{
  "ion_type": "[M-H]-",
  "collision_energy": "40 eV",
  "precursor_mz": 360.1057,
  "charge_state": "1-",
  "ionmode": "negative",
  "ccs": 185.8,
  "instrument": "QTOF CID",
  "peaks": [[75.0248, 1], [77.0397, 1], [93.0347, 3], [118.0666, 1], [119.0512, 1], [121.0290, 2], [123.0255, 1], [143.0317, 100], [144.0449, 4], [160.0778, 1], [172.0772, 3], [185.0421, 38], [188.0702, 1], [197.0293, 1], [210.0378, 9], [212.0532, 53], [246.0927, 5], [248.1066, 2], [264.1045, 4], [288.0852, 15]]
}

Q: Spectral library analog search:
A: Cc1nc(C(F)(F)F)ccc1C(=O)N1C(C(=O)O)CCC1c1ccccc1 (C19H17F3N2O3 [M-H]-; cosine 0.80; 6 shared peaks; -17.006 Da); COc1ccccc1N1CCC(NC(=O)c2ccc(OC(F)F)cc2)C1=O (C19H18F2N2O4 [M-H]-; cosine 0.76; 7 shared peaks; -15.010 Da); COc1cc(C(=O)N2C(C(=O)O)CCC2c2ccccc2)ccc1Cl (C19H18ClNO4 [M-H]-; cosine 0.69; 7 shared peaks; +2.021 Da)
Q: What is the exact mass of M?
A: 361.1126
Q: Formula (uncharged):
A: C19H17F2NO4
Q: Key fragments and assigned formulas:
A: 288.0852 C16H12F2NO2-; 212.0532 C10H8F2NO2-; 143.0317 C7H5F2O-
Q: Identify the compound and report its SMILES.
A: C(=O)(O)C1CCC(c2ccccc2)N1C(=O)c1ccc(OC(F)F)cc1
